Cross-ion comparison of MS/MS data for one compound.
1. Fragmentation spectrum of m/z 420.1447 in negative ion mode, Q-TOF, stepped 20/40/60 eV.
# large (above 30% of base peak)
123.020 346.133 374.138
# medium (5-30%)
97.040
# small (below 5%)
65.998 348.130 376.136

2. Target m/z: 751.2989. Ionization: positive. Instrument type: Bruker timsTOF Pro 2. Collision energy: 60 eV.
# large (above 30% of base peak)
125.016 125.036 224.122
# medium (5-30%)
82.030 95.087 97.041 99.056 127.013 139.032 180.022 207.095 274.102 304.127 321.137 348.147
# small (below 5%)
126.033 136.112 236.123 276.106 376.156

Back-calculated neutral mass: 375.1465 from 420.1447 as [M+HCOO]-, 375.1458 from 751.2989 as [2M+H]+.
1. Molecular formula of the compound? C18H22ClN5O2
2. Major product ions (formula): from the [2M+H]+ precursor, 180.022 C9H7ClNO+; 139.032 C8H8Cl+; 125.016 C7H6Cl+; 95.087 C7H11+
3. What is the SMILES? NC(=O)Cn1cc(C(=O)NCC2(c3cccc(Cl)c3)CCCCC2)nn1
